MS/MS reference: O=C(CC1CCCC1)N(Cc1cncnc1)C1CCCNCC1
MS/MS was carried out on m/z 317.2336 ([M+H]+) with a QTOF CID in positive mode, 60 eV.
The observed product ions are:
{98.0967, 999}[C6H12N+] {84.0810, 245}[C5H10N+] {83.0857, 182}[C6H11+] {96.0814, 90}[C6H10N+] {70.0655, 75}[C4H8N+] {69.0702, 59}[C5H9+] {82.0652, 51}[C5H8N+] {95.0609, 46}[C5H7N2+] {81.0697, 43}[C6H9+] {93.0450, 34}[C5H5N2+] {79.0539, 31}[C6H7+] {68.0494, 25}[C4H6N+]
